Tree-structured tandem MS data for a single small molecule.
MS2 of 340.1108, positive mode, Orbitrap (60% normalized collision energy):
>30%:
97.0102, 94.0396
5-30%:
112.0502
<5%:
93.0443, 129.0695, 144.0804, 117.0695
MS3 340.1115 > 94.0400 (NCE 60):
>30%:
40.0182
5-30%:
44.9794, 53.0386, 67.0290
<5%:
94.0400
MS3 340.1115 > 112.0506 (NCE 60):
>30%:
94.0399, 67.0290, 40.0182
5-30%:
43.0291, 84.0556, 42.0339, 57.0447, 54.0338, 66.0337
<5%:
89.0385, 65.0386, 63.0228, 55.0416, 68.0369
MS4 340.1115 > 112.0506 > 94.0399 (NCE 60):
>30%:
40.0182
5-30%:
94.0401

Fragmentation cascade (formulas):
C18H18N3O2S+ -(C14H14O2S)-> C4H4N3+
C18H18N3O2S+ -(C14H12OS)-> C4H6N3O+ -(H2O)-> C4H4N3+
Adduct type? [M+H]+. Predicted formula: C18H17N3O2S. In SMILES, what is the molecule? O=C(Cc1ccsc1)N1CC(c2ccccc2)C(c2ncon2)C1.
